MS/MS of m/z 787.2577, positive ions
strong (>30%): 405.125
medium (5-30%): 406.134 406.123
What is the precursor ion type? [2M+Na]+. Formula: C18H20F2N2O5. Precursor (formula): C36H40F4N4NaO10+. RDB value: 9. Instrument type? Bruker timsTOF Pro 2. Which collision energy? 20 eV. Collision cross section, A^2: 258.1.
